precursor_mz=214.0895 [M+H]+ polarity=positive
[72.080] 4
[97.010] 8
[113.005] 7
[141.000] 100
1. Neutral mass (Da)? 213.0823
2. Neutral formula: C10H15NO2S
3. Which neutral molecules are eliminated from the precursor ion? C4H11N (diethylamine) to 141.000
4. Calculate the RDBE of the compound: 4
5. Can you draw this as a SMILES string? CCN(CC)Cc1ccc(C(=O)O)s1
6. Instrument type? Orbitrap ID-X
7. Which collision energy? NCE 30
